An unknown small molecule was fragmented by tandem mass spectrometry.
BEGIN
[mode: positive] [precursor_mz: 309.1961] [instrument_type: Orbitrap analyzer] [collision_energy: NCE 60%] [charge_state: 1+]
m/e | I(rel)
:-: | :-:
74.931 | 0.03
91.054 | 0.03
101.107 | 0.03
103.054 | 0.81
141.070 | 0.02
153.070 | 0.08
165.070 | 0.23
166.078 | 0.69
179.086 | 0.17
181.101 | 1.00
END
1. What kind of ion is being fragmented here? [M+H]+
2. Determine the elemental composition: C20H24N2O
3. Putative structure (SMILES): CN1CCN(C(=O)C(C)(c2ccccc2)c2ccccc2)CC1
